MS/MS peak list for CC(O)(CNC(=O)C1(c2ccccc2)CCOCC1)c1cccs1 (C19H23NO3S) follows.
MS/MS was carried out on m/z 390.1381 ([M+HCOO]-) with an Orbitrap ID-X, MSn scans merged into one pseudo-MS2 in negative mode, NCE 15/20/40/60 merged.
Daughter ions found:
over 30%:
344.132 [C19H22NO3S-] / 260.129 [C15H18NO3-] / 44.998
5 to 30%:
161.097 [C11H13O-] / 98.025 [C4H4NO2-] / 82.996 [C4H3S-] / 159.081 [C11H11O-]
up to 5%:
70.030 [C3H4NO-] / 145.065 [C10H9O-]
